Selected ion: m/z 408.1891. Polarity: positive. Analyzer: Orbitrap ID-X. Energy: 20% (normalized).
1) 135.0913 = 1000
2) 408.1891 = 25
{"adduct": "[M+H]+", "neutral_mass": "407.1821", "formula": "C21H24F3N3O2", "precursor_ion": "C21H25F3N3O2+", "rdbe": "10", "smiles": "Cn1nc(CN(C(=O)c2ccc(OC(F)(F)F)cc2)C2CCCC2)cc1C1CC1"}
